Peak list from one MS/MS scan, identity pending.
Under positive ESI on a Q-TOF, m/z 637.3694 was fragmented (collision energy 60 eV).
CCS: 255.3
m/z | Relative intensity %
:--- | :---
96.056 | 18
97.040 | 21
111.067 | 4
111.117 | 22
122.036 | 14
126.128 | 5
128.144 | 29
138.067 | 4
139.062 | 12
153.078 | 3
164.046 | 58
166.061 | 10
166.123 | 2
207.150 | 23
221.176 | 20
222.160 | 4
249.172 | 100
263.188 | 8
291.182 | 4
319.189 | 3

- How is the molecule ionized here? [2M+H]+
- MONOISOTOPIC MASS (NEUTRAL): 318.1804
- Precursor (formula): C30H45N12O4+
- Main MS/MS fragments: 153.078 C6H9N4O+; 139.062 C5H7N4O+; 128.144 C8H18N+; 126.128 C8H16N+; 122.036 C5H4N3O+; 111.117 C8H15+; 111.067 C4H7N4+; 97.040 C4H5N2O+
- What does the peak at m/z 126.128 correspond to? C8H16N+
- What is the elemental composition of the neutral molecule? C15H22N6O2
- Calc. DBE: 8
- Functional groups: amide
- Predicted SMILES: Cc1nc(Cn2cc(C(=O)NCC3(C)CCCCC3)nn2)no1
